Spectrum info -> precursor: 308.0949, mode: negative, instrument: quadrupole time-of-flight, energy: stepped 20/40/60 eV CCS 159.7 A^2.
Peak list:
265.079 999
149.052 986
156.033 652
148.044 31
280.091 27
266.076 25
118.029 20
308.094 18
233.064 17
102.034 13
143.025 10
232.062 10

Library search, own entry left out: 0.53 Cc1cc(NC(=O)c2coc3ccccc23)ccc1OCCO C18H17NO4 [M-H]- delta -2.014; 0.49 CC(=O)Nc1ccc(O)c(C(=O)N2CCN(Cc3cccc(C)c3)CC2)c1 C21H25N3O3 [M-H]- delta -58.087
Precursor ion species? [M-H]-
What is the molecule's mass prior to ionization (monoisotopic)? 309.1026
Empirical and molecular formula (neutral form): C16H12FN5O
Parent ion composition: C16H11FN5O-
Structure, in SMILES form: c1cc(F)c(-n2nnnc2COc2ccccc2C#N)cc1C
Annotated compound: 2-{[1-(2-fluoro-5-methylphenyl)-1H-1,2,3,4-tetrazol-5-yl]methoxy}benzonitrile
